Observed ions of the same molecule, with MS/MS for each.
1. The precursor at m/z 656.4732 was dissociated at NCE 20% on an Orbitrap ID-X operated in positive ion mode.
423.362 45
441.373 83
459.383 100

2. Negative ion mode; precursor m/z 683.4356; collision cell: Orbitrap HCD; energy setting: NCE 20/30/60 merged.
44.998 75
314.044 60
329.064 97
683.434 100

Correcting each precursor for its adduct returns 638.4394 from 656.4732 as [M+NH4]+, 638.4374 from 683.4356 as [M+HCOO]-.
Formula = C36H62O9
Fragments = from the [M+HCOO]- precursor, 44.998 CHO2-
Smiles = CC(CCC(O)C(C)(C)O)C1CCC2(C)C3CC=C4C(CCC(OC5OC(CO)C(O)C(O)C5O)C4(C)C)C3(C)C(O)CC12C
Name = Mogroside I E1
